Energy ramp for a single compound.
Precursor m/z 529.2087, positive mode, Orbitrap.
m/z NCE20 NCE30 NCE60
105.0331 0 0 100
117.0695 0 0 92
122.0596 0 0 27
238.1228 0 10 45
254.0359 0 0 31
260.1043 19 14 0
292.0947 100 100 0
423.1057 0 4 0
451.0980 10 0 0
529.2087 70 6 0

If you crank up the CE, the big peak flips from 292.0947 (C16H15NNaO3+) to 105.0331 (C7H5O+).
Precursor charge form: [M+Na]+
Main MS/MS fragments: 292.0947 C16H15NNaO3+; 260.1043 C16H15NNaO+; 238.1228 C16H16NO+; 122.0596 C7H8NO+; 117.0695 C9H9+; 105.0331 C7H5O+
Which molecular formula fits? C32H30N2O4
Identify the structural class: Organic acids and derivatives / Carboxylic acids and derivatives
Proposed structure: O=C(NC(COC(=O)C(Cc1ccccc1)NC(=O)c1ccccc1)Cc1ccccc1)c1ccccc1
Putative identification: Asperphenamate
Biological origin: Penicillium spathulatum, Begonia nantoensis and 3 more
